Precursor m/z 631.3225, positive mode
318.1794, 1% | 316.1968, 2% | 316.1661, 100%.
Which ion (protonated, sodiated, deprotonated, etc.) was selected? [2M+H]+
Exact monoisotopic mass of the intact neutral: 315.1583
What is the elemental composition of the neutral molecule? C17H21N3O3
Elemental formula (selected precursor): C34H43N6O6+
What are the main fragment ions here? 316.1661 C17H22N3O3+
MS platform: Bruker timsTOF Pro 2
CE: 20 eV
Collision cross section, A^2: 244.7
